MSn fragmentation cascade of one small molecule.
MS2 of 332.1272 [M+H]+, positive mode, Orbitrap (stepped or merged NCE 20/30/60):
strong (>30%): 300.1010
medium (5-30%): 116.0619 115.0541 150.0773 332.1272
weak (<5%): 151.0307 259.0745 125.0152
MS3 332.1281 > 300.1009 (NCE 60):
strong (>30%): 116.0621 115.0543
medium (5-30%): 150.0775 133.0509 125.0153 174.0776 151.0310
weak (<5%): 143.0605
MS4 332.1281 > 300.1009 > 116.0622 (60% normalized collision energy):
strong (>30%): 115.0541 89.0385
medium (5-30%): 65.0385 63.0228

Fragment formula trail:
C16H19ClN5O+ -(CH4O)-> C15H15ClN5+ -(C6H7ClN5)-> C9H8+
MolecularFormula: C16H18ClN5O. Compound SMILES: COC(C)(CNc1ncnc2c1cnn2C)c1cccc(Cl)c1.
